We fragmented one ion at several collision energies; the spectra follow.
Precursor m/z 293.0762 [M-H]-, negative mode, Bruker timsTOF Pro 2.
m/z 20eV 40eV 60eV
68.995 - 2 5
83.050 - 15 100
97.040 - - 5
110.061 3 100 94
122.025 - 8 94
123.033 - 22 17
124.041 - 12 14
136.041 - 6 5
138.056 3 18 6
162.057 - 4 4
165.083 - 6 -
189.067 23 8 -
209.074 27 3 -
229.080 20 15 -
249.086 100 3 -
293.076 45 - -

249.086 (C10H12F3N2O2-) dominates at low energy and 83.050 (C5H7O-) at high energy.
Which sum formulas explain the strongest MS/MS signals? 249.086 C10H12F3N2O2-; 229.080 C10H11F2N2O2-; 209.074 C10H10FN2O2-; 189.067 C10H9N2O2-; 138.056 C7H8NO2-; 124.041 C6H6NO2-; 123.033 C6H5NO2-; 122.025 C6H4NO2-. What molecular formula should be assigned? C11H13F3N2O4. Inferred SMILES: O=C1C(NC(=O)C2(C(=O)O)CC2)CCN1CC(F)(F)F.
